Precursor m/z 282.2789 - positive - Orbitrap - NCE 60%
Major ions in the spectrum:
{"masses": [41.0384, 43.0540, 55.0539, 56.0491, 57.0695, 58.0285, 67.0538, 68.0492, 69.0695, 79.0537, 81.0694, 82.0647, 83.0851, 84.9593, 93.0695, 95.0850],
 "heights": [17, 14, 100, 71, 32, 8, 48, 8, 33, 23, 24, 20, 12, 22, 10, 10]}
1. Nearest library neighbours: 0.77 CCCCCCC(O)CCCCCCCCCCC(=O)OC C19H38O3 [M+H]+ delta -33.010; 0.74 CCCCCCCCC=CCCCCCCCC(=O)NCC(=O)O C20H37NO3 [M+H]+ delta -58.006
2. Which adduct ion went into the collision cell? [M+H-H2O]+
3. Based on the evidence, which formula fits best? C18H37NO2
4. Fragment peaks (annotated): 67.0538 C5H7+; 56.0491 C3H6N+; 55.0539 C4H7+
5. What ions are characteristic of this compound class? 57.0695 = butyl cation
6. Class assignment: Organic nitrogen compounds > Organonitrogen compounds > Amines
7. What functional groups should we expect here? alcohol; primary amine; long alkyl chain
8. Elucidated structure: CCCCCCCCCCCCCC=CC(O)C(N)CO
9. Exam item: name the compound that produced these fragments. sphingosine
10. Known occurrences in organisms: Homo sapiens
